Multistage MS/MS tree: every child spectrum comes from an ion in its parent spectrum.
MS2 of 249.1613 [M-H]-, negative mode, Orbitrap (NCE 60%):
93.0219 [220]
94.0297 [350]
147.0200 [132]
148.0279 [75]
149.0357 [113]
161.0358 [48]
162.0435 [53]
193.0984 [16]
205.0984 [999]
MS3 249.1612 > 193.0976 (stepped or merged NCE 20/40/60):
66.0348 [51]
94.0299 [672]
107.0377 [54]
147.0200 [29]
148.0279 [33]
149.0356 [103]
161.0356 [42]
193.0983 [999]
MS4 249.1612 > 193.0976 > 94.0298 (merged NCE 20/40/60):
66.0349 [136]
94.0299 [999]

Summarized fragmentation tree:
C14H21N2O2- -(C4H8)-> C10H13N2O2- -(C5H9NO)-> C5H4NO-
1. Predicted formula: C14H22N2O2
2. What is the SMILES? c1ncc(C(=O)N(CC(C)C)CC(C)C)cc1O
